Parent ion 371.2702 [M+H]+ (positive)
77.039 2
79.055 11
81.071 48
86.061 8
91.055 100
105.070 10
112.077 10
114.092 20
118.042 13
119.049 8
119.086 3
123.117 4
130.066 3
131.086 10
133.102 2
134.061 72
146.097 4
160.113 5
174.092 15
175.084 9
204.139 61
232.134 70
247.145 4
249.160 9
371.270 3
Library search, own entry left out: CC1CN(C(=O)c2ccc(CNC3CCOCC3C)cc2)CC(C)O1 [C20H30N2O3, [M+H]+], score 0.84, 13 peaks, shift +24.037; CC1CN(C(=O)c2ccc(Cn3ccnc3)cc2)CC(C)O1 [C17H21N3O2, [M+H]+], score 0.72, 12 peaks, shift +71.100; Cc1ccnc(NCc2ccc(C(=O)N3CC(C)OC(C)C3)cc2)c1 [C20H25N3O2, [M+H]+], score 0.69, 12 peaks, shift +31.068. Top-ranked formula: C23H34N2O2. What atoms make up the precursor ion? C23H35N2O2+. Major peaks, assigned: 232.134 C14H18NO2+; 204.139 C13H18NO+; 174.092 C11H12NO+; 134.061 C8H8NO+; 118.042 C8H6O+; 114.092 C6H12NO+; 91.055 C7H7+; 81.071 C6H9+. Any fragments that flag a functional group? 91.055 = benzyl/tropylium. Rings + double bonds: 8. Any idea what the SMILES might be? CC1CN(C(=O)c2ccc(CNC3CCCCC3C3CC3)cc2)CC(C)O1. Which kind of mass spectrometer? Bruker timsTOF Pro 2. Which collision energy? 40 eV. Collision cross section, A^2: 205.1.
